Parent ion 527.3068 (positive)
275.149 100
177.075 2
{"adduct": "[2M+Na]+", "formula": "C12H20N4O2", "precursor_ion": "C24H40N8NaO4+", "smiles": "CN(Cc1nnc[nH]1)C(=O)CC1(O)CCCCC1", "name": "2-(1-hydroxycyclohexyl)-N-methyl-N-[(4H-1,2,4-triazol-3-yl)methyl]acetamide", "instrument": "Bruker timsTOF Pro 2", "collision_energy": "40 eV", "ccs": "221.7"}
